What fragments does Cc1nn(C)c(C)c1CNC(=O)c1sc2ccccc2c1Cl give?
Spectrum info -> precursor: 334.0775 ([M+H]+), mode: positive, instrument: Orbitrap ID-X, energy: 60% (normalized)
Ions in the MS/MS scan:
56.049 80
111.091 58
123.091 999
194.966 90
